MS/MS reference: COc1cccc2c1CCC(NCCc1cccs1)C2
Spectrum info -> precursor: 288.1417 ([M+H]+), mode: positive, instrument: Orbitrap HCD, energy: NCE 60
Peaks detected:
tall (>30%): 91.054 [C7H7+] 111.026 [C6H7S+] 146.072 [C10H10O+] 161.096 [C11H13O+]
medium (5-30%): 105.070 [C8H9+] 107.049 [C7H7O+] 119.049 [C8H7O+] 121.065 [C8H9O+] 129.070 [C10H9+] 130.077 [C10H10+] 131.049 [C9H7O+] 131.085 [C10H11+]
